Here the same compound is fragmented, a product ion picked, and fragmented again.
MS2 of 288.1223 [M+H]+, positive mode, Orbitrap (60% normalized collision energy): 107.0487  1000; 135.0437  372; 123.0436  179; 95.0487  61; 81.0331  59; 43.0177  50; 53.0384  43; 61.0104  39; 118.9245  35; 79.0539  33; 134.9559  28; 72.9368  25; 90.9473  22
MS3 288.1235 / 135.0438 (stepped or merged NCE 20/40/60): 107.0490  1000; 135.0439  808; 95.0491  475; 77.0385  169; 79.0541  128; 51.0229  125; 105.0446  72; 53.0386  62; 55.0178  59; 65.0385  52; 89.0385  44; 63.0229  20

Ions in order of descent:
C16H18NO4+, minus C8H11NO2 gives C8H7O2+
Q: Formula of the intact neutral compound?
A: C16H17NO4
Q: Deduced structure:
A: Cc1cc(C(=O)N(C)Cc2ccc(C(=O)O)cc2)c(C)o1
